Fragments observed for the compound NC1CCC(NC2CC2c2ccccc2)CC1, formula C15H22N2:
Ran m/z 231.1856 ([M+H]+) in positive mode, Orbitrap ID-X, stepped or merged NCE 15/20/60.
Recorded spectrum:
56.0494 7 C3H6N+
79.0541 7 C6H7+
81.0697 48 C6H9+
91.0541 2 C7H7+
98.0963 100 C6H12N+
115.0542 5 C9H7+
117.0698 7 C9H9+
214.1597 4 C15H20N+
231.1864 5 C15H23N2+
